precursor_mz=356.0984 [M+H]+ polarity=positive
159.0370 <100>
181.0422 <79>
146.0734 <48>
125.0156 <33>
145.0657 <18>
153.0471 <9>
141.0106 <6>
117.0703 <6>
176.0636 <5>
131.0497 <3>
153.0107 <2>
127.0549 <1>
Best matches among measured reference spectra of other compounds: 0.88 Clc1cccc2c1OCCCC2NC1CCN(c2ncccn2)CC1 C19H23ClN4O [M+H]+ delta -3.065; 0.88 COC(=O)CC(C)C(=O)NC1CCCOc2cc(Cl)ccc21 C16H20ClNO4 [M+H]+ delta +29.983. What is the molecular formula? C16H16ClF2N3O2. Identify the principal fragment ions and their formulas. 141.0106 C7H6ClO+, 131.0497 C9H7O+, 117.0703 C9H9+. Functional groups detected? amide; benzene ring; pyrazole; aryl chloride. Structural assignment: c1(C(=O)NC2CCCOc3cc(Cl)ccc32)ccn(CC(F)F)n1. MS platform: Bruker timsTOF Pro 2. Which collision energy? 40 eV.
